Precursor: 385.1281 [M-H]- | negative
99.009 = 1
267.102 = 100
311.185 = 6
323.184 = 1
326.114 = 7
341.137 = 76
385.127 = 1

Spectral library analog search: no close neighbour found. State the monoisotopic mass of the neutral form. 386.1366. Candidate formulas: C20H17F3N4O (-0.2 ppm), C14H27FN2O5S2 (+2.2 ppm), C23H16F2N4 (+2.8 ppm), C21H22O7 (-3.0 ppm); 65 CHNOPSFCl formulas within 5 ppm. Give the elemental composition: C21H22O7. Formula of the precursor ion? C21H21O7-. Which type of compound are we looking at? Oxasteroids and derivatives. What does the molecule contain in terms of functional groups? lactone; ketone; alcohol; methoxy; furan. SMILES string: C12(C)C3=C(C(=O)c4occ(c41)C(=O)OC2COC)C1CCC(=O)C1(C)CC3O. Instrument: Orbitrap ID-X. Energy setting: 30% (normalized).
